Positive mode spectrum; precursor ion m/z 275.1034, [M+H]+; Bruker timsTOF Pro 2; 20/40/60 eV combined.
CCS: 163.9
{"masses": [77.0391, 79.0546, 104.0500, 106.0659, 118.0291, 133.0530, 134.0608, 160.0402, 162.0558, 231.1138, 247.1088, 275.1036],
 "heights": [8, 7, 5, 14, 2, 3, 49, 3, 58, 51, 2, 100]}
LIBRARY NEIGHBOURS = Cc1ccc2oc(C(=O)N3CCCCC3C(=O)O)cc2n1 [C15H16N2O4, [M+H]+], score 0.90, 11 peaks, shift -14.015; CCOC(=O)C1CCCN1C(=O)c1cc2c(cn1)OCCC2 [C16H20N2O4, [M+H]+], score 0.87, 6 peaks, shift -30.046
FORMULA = C14H14N2O4
FRAGMENTS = 231.1138 C13H15N2O2+, 162.0558 C9H8NO2+, 134.0608 C8H8NO+, 106.0659 C7H8N+, 104.0500 C7H6N+
SMILES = Cc1ccc2oc(C(=O)N3CCCC3C(=O)O)cc2n1
